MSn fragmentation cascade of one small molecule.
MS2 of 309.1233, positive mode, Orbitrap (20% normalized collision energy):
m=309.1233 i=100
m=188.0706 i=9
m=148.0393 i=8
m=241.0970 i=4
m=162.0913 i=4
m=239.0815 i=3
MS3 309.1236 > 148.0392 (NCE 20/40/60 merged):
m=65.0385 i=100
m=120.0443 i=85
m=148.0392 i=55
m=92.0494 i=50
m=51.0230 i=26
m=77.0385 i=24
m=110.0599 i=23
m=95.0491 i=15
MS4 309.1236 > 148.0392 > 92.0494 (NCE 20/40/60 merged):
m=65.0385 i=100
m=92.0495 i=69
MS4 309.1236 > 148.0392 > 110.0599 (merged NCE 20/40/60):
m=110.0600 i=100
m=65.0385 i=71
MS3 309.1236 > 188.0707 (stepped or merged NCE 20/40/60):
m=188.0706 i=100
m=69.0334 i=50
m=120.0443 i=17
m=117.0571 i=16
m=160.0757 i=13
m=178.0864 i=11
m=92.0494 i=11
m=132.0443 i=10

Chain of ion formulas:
C18H17N2O3+ -(C10H11NO)-> C8H6NO2+ -(C2O2)-> C6H6N+
C18H17N2O3+ -(C7H7NO)-> C11H10NO2+
1. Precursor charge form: [M+H]+
2. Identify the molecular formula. C18H16N2O3
3. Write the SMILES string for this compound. Cc1ccc2c(c1)NC(=O)c1cc(NC(=O)C3CC3)ccc1O2
